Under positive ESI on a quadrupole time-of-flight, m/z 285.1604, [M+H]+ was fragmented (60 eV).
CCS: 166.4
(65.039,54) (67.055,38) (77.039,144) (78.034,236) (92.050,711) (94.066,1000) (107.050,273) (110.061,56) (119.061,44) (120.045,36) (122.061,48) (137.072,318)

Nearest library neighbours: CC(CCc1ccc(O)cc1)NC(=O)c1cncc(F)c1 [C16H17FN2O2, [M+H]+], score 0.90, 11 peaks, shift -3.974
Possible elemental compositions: C8H22FN6O2P (+1.9 ppm), C17H20N2O2 (+2.3 ppm), C12H20F4N2O (+6.9 ppm), C12H26FO4P (-7.6 ppm); 23 CHNOPSFCl formulas within 10 ppm
Formula: C17H20N2O2
Best-matching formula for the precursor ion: C17H21N2O2+
Peak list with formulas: 137.072 C7H9N2O+; 107.050 C7H7O+; 94.066 C6H8N+; 92.050 C6H6N+; 78.034 C5H4N+
Identify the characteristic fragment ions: 107.050 = hydroxybenzyl; 77.039 = phenyl
Structural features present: amide; phenol; benzene ring; pyridine
What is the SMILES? Cc1cncc(C(=O)NC(C)CCc2ccc(O)cc2)c1
